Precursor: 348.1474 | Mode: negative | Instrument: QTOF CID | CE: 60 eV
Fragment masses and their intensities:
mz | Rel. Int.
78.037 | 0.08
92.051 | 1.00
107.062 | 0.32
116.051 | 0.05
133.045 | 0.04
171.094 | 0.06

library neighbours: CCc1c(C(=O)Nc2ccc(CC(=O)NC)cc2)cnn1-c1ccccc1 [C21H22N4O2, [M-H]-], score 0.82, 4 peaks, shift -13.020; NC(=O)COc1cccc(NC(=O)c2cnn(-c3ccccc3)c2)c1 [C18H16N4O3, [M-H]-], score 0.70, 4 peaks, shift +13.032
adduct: [M-H]-
formula: C19H19N5O2
precursor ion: C19H18N5O2-
name: N-[3-(carbamoylamino)phenyl]-5-ethyl-1-phenyl-1H-pyrazole-4-carboxamide
smiles: CCc1c(C(=O)Nc2cccc(NC(N)=O)c2)cnn1-c1ccccc1
